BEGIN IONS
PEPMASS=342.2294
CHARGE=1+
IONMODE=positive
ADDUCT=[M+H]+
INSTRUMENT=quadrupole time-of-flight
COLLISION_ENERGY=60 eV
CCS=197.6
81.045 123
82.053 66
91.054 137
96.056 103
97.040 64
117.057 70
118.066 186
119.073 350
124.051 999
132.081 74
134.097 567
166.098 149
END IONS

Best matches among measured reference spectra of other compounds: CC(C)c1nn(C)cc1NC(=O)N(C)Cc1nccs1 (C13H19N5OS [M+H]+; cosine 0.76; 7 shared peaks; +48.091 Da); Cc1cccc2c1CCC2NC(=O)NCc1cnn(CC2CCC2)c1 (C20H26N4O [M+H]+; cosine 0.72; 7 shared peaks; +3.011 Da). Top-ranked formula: C19H27N5O. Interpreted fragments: 166.098 C8H12N3O+; 134.097 C9H12N+; 124.051 C5H6N3O+; 119.073 C8H9N+; 118.066 C8H8N+. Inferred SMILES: Cc1ccccc1N1CCN(C(=O)Nc2cn(C)nc2C(C)C)CC1.
